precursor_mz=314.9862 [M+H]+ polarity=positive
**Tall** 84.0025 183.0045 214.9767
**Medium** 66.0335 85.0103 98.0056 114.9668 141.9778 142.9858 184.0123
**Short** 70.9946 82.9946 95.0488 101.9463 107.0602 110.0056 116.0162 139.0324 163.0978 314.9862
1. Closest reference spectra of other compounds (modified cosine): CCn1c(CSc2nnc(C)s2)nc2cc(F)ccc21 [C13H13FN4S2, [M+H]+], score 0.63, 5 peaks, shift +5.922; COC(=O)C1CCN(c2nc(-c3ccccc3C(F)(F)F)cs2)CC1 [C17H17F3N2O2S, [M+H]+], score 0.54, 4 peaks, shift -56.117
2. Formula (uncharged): C10H10N4S4
3. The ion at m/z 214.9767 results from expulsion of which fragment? C3H4N2S
4. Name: 2-methyl-5-({4-[(5-methyl-1,3,4-thiadiazol-2-yl)sulfanyl]-2-butynyl}sulfanyl)-1,3,4-thiadiazole
5. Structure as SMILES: Cc1nnc(SCC#CCSc2nnc(C)s2)s1
6. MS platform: Orbitrap ID-X
7. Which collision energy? stepped or merged NCE 15/20/60
